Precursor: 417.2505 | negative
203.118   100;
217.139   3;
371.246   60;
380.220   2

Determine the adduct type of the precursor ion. [M+HCOO]-. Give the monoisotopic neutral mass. 372.2525. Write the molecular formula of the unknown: C21H32N4O2. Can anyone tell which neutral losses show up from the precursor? CH2O2 (formic acid from the adduct) to 371.246. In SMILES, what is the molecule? CN1CCC(CCNC(=O)N2CCC(NC(=O)c3ccccc3)CC2)CC1. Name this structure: 4-benzamido-N-[2-(1-methylpiperidin-4-yl)ethyl]piperidine-1-carboxamide. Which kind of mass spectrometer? Bruker timsTOF Pro 2. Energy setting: 20/40/60 eV combined. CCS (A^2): 205.8.
